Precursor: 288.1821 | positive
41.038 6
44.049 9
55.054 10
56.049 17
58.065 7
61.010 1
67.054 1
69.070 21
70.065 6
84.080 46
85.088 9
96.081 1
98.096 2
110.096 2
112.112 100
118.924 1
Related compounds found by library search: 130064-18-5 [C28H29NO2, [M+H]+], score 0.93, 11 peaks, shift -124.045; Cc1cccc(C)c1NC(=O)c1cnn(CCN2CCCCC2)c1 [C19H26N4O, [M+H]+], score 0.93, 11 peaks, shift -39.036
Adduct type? [M+H]+
Which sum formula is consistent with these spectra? C15H21N5O
Precursor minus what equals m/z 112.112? C8H8N4O
Structure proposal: OCc1cccc(-c2cn(CCN3CCCCC3)nn2)n1
Which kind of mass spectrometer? Orbitrap ID-X
Energy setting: NCE 60%
